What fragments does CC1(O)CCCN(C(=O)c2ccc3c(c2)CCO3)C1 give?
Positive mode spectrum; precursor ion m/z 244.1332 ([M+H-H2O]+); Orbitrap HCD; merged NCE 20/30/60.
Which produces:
65.0382	3
91.0538	28
137.0594	6
147.0437	100
244.1333	28
